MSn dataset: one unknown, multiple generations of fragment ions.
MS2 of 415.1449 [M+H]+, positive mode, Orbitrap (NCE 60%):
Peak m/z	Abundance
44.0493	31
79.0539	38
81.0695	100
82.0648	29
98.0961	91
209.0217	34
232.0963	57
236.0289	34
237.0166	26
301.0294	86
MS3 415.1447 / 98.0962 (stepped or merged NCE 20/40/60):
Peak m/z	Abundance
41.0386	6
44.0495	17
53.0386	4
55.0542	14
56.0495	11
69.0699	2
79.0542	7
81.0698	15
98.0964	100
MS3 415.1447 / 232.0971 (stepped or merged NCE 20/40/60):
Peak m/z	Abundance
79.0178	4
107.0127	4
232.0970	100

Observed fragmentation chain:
C17H21F6N2O3+, minus C11H9F6NO3 gives C6H12N+
C17H21F6N2O3+, minus C4H7F6N gives C13H14NO3+
Question: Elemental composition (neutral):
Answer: C17H20F6N2O3
Question: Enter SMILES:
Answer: O=C(NCC1CCCCN1)c1cc(OCC(F)(F)F)ccc1OCC(F)(F)F
Question: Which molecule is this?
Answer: flecainide
